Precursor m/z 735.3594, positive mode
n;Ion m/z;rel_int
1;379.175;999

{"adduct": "[2M+Na]+", "formula": "C19H24N4O3", "fragments": "379.175 C19H24N4NaO3+", "instrument": "Bruker timsTOF Pro 2", "collision_energy": "40 eV", "ccs": "262.7"}
